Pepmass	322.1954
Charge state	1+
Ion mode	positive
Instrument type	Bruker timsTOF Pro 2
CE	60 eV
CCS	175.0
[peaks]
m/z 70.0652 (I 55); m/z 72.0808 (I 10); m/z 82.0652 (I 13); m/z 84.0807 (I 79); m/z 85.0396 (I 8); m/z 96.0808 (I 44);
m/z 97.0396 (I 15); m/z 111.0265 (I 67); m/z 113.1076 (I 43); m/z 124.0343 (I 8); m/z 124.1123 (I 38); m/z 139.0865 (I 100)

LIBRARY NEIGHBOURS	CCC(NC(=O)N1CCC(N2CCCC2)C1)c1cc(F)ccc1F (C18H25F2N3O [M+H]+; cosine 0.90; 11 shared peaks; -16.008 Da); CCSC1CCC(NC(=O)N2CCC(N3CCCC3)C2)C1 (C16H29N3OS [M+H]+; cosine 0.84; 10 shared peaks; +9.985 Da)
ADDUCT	[M+H]+
FORMULA	C17H27N3OS
PRECURSOR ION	C17H28N3OS+
SMILES	Cc1ccc(CC(C)NC(=O)N2CCC(N3CCCC3)C2)s1
NAME	N-[1-(5-methylthiophen-2-yl)propan-2-yl]-[1,3'-bipyrrolidine]-1'-carboxamide
